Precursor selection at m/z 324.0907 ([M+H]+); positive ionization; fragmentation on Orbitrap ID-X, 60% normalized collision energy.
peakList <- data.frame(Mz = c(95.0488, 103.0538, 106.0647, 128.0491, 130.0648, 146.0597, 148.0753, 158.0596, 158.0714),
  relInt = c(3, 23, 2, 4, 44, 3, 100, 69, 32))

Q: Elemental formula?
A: C16H13N5OS
Q: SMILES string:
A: Cn1ccc2c(C(=O)Nc3cn[nH]c3-c3nccs3)cccc21
